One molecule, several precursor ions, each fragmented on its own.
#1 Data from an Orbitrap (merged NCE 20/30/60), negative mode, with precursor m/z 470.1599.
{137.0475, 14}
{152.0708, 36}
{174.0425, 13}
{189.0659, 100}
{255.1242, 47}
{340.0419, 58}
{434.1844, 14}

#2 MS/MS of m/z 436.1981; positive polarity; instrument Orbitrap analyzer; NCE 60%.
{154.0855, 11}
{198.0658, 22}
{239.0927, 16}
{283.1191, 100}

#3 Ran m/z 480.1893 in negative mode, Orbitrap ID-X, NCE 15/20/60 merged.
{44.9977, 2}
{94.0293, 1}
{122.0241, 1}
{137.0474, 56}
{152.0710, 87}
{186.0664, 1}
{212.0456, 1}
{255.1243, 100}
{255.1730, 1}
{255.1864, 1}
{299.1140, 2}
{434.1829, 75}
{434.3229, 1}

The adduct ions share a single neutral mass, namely 435.1905 from 470.1599 as [M+Cl]-, 435.1908 from 436.1981 as [M+H]+, 435.1911 from 480.1893 as [M+HCOO]-.
1. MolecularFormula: C23H25N5O4
2. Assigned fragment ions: from the [M+Cl]- precursor, 434.1844 C23H24N5O4-; 255.1242 C14H15N4O-
3. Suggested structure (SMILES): COc1cc(NC(=O)Nc2cccc(-c3ccc(N4CCOCC4)nn3)c2)cc(OC)c1
4. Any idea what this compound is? 3-(3,5-DIMETHOXYPHENYL)-1-{3-[6-(MORPHOLIN-4-YL)PYRIDAZIN-3-YL]PHENYL}UREA
